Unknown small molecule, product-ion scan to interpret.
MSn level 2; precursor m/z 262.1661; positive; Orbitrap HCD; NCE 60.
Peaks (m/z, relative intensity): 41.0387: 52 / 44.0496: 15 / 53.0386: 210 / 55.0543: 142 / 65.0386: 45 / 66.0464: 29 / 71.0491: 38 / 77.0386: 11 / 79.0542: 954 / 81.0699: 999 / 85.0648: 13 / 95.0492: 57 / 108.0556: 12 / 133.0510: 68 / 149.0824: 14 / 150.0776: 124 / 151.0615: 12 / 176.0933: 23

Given [M+H]+, one obtains M = 262.1661 - 1.0073 = 261.1588 Da.
Candidate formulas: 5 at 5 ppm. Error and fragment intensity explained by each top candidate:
C13H19N5O -0.5 ppm, 100%
C13H27NS2 +1.3 ppm, 52%
C8H19F4N5 +4.5 ppm, 2%
C12H23NO5 +4.6 ppm, 53%
C10H20FN5O2 -4.9 ppm, 91%
C13H19N5O explains the most fragment signal, so it is taken as the formula (-0.5 ppm, 7 rings plus double bonds).
Taking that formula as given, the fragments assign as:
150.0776 C6H8N5+, loss of C7H12O
133.0510 C6H5N4+, loss of C7H15NO
95.0492 C6H7O+, loss of C7H13N5
81.0699 C6H9+, loss of C7H11N5O
79.0542 C6H7+, loss of C7H13N5O
55.0543 C4H7+, loss of C9H13N5O
53.0386 C4H5+, loss of C9H15N5O
We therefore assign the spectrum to COC1CC(Nc2ncnc3c2cnn3C)C1(C)C, a compound of formula C13H19N5O.
